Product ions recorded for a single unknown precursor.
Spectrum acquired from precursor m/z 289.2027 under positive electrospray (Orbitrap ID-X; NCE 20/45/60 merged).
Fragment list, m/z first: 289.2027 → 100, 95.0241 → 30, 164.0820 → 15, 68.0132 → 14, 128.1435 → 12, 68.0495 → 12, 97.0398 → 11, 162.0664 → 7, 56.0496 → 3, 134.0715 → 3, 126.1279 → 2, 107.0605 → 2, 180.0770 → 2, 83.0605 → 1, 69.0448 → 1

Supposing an [M+H]+ ion, M works out to 289.2027 - 1.0073 = 288.1954 Da.
Filtering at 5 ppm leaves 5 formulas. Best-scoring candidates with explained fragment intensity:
C16H24N4O +1.4 ppm, 99%
C13H25FN4O2 -2.5 ppm, 49%
C16H32S2 +3.1 ppm, 0%
C14H29N2O2P -4.3 ppm, 49%
C15H29ClN2O -4.9 ppm, 28%
Record: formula C16H24N4O; mass accuracy +1.4 ppm; RDBE 7; chosen by fragment support.
Reading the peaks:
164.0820 C8H10N3O+, loss of C8H15N
162.0664 C8H8N3O+, loss of C8H17N
128.1435 C8H18N+, loss of C8H7N3O
68.0495 C4H6N+, loss of C12H19N3O
68.0132 C3H2NO+, loss of C13H23N3
Confirmed: CCC1(C)CCN(C(=O)c2cnc(C3CC3)nc2N)CC1 (C16H24N4O).
